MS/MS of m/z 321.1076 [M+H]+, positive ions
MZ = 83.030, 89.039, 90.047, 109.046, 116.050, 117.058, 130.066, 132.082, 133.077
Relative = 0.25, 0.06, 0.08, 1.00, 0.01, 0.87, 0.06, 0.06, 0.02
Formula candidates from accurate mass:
C14H22FO3PS (-2.5 ppm), C16H17FN2O2S (+2.6 ppm), C8H22ClFN6S2 (-5.2 ppm), C17H18FO3P (+8.0 ppm), C7H16F3N6O3P (+9.3 ppm); 69 CHNOPSFCl formulas within 10 ppm
Q: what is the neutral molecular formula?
C16H17FN2O2S
Formula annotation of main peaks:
109.046 C7H6F+; 90.047 C7H6+
What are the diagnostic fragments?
109.046 = fluorobenzyl
Canonical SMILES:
O=S(=O)(Cc1cccc(F)c1)NCC1(c2ccccn2)CC1
Instrument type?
Bruker timsTOF Pro 2
CE:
60 eV
CCS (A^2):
169.6
